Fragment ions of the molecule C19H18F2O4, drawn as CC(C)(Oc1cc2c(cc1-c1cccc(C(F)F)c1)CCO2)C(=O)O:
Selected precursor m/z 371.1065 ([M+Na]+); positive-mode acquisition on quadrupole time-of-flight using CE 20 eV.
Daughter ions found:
**dominant** 285.0698 [C15H12F2NaO2+]
**intermediate** 371.1089 [C19H18F2NaO4+]; 284.0635 [C17H10F2O2+]; 263.0867 [C18H12FO+]; 109.0266 [C4H6NaO2+]; 81.0310 [C3H6NaO+]
**minor** 303.1211 [C18H17F2O2+]
